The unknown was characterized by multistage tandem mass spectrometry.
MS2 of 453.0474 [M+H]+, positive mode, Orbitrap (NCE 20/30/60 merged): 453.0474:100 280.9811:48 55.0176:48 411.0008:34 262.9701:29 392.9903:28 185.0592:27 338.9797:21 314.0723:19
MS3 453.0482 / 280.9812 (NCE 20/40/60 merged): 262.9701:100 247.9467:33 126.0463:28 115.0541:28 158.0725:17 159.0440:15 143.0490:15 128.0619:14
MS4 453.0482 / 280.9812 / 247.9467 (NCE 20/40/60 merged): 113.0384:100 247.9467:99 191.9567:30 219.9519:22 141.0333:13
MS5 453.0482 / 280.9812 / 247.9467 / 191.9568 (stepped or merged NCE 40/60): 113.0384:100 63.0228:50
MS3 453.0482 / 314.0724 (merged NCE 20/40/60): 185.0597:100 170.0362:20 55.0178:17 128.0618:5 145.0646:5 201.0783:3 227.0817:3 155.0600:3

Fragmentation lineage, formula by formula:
C19H22BrN2O4S+, minus C7H12N2OS gives C12H10BrO3+, minus CH5O gives C11H5BrO2+, minus C2O2 gives C9H5Br+
C19H22BrN2O4S+, minus C3H8BrO gives C16H14N2O3S+
1. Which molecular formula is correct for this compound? C19H21BrN2O4S
2. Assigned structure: COc1ccc(Br)cc1C1C(C(=O)OC(C)C)=C(C)N=C2SCCC(=O)N21
